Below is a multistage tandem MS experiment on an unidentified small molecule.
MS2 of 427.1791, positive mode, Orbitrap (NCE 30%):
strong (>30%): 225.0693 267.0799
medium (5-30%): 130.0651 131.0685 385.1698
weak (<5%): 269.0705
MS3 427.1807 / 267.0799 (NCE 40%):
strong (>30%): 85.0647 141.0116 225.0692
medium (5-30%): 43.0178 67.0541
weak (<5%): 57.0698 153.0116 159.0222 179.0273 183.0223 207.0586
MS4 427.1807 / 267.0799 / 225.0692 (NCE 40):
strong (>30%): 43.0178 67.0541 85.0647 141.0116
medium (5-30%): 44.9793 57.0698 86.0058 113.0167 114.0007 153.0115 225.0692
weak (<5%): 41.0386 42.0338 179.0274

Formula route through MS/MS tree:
C22H27N4O3S+, minus C10H12N2 gives C12H15N2O3S+, minus C2H2O gives C10H13N2O2S+
What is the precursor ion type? [M+H]+. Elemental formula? C22H26N4O3S. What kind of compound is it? Indoles. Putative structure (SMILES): CC(=O)N(CC1CCCO1)c1nc(C)c(C(=O)NCCc2c[nH]c3ccccc23)s1.
